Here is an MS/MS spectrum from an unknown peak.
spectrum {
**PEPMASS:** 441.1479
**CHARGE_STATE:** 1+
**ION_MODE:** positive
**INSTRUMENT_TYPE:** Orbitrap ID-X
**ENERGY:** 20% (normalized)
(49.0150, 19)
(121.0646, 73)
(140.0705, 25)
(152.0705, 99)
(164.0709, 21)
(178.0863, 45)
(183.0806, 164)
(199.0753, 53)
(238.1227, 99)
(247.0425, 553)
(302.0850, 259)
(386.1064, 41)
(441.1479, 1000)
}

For [M+H]+ the neutral molecule weighs 441.1479 - 1.0073 = 440.1406.
Formula: C23H24N2O5S, +0.1 ppm, RDBE 13 (one of 130 candidates at 5 ppm).
Subformula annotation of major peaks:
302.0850 C16H16NO3S+, loss of C7H9NO2
247.0425 C13H11O3S+, loss of C10H14N2O2
183.0806 C13H11O+, loss of C10H14N2O4S
178.0863 C10H12NO2+, loss of C13H13NO3S
152.0705 C8H10NO2+, loss of C15H15NO3S
Bond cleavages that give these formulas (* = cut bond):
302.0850 *C1CN(S(=O)(=O)c2ccc(-c3ccc(OC)cc3)cc2)C1
247.0425 *S(=O)(=O)c1ccc(-c2ccc(OC)cc2)cc1
183.0806 *c1ccc(-c2ccc(OC)cc2)cc1
178.0863 *CC(C*)Oc1cc(C)n(C)c(=O)c1
Solution: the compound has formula C23H24N2O5S and SMILES COc1ccc(-c2ccc(S(=O)(=O)N3CC(Oc4cc(C)n(C)c(=O)c4)C3)cc2)cc1.
